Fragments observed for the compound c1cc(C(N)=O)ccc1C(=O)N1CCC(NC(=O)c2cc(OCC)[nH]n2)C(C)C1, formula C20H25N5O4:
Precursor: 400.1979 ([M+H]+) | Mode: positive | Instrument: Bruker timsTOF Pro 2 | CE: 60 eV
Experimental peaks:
74.0158, 2 C6H2+
75.0235, 8 C6H3+
92.0500, 5 C6H6N+
103.0183, 74 C7H3O+
111.0196, 13 C4H3N2O2+
120.0453, 33 C7H6NO+
139.0511, 4 C6H7N2O2+
148.0401, 100 C8H6NO2+
CCS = 199.9
